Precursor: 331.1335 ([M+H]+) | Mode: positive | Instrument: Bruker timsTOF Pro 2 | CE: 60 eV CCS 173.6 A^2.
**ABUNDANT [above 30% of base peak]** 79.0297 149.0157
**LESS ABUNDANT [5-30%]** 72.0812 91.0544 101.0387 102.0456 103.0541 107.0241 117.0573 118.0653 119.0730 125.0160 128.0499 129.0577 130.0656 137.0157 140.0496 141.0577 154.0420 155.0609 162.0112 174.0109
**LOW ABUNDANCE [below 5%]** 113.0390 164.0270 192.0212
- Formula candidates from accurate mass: C15H24ClN2O2P (-0.5 ppm), C12H27O6PS (-1.1 ppm), C13H27ClO5S (-1.7 ppm), C13H28FO2PS2 (+3.0 ppm), C17H19ClN4O (+4.5 ppm); 62 CHNOPSFCl formulas within 10 ppm
- Neutral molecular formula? C17H19ClN4O
- Determine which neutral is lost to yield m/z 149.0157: C8H14N4O
- Substructure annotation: tertiary amine, nitrile, benzene ring, pyrrolidine, aryl chloride
- 2D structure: Cc1nc(C#N)c(NCC(c2ccccc2Cl)N2CCCC2)o1
